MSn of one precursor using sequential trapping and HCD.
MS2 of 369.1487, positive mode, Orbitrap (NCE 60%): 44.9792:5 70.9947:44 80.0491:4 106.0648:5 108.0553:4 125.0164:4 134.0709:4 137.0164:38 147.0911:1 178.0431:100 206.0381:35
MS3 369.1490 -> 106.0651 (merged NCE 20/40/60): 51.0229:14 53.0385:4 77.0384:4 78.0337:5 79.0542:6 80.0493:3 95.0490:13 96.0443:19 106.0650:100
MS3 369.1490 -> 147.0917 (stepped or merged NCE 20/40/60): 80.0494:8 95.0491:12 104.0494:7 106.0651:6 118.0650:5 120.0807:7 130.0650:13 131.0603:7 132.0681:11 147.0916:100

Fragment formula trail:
C18H21N6OS+ -(C11H13N5OS)-> C7H8N+
C18H21N6OS+ -(C9H10N4OS)-> C9H11N2+
Adduct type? [M+H]+. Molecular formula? C18H20N6OS. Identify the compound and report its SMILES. Cc1nc(-c2cnn(C)c2)sc1C(=O)N1CCNCC1c1cccnc1.
